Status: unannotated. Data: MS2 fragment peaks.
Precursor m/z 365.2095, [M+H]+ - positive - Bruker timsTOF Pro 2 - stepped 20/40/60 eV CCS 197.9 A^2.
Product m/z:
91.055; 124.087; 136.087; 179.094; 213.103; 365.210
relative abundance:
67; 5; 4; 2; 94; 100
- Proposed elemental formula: C20H24N6O
- Compound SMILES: CCc1c(C(=O)NCc2nnc3n2CCCC3)cnn1Cc1ccccc1
